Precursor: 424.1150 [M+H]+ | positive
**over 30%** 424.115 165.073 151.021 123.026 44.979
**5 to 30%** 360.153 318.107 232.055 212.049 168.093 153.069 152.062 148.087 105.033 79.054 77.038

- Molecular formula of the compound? C19H22FN3O3S2
- Peaks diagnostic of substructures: 77.038 = phenyl
- DBE: 10
- Please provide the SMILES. c1cc(CC(=O)Nc2cc3c(cc2F)N(C)S(=O)(=O)N3C)ccc1SC(C)C
- MS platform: Orbitrap ID-X, MSn scans merged into one pseudo-MS2
- Which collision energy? merged NCE 20/30/40/60
